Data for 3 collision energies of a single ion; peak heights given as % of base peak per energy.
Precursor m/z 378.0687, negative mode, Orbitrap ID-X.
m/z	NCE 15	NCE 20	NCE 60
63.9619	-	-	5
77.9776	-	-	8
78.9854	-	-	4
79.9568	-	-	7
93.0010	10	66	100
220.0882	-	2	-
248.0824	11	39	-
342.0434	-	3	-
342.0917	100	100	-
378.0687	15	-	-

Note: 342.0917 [C17H16N3O3S-] is the top peak at low CE, replaced by 93.0010 [C2H5O2S-] once the energy is high.
Which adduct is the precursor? [M+Cl]-. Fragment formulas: 342.0917 C17H16N3O3S-; 248.0824 C15H10N3O-; 93.0010 C2H5O2S-. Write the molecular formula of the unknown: C17H17N3O3S. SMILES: CS(=O)(=O)CC(=O)NCc1ccc(-n2cnc3ccccc32)cc1.
